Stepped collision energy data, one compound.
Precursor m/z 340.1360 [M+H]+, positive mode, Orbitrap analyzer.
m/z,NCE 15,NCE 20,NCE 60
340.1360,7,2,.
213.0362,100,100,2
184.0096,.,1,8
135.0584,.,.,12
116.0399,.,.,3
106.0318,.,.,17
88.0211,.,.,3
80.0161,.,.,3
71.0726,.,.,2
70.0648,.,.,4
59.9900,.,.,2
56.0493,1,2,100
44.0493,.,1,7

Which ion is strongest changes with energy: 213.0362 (C5H13N2O3S2+) at the low end, 56.0493 (C3H6N+) at the high end.
Assigned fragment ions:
213.0362 C5H13N2O3S2+, 135.0584 C4H11N2OS+, 106.0318 C3H8NOS+, 56.0493 C3H6N+
Which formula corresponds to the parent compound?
C12H25N3O4S2
Which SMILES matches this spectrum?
CCC(C)(C)CNC(=O)N1CCS(=O)(=NS(C)(=O)=O)CC1
